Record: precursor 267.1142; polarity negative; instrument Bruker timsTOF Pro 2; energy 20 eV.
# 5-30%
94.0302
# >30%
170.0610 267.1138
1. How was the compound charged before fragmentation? [M-H]-
2. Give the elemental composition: C16H16N2O2
3. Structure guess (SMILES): O=C(NCC1CC1)c1cccc(Oc2ccncc2)c1
